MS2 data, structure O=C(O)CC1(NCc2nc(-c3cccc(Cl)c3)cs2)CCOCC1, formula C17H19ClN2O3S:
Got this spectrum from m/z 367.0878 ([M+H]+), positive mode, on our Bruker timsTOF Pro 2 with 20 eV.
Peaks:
113.060 12
172.097 19
196.000 10
207.998 75
225.026 100
237.023 5
307.067 35
367.089 66
